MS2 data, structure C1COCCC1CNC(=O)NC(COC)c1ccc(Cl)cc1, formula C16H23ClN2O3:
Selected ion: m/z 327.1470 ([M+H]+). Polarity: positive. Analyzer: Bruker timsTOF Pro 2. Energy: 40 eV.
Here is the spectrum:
[
91.055 : 12 = C7H7+
99.081 : 36 = C6H11O+
102.047 : 13 = C8H6+
103.055 : 13 = C8H7+
105.070 : 34 = C8H9+
118.042 : 6
134.073 : 49
137.016 : 63 = C8H6Cl+
139.032 : 30 = C8H8Cl+
151.032 : 10 = C9H8Cl+
154.042 : 8 = C8H9ClN+
169.042 : 100 = C9H10ClO+
]
CCS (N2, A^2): 181.7
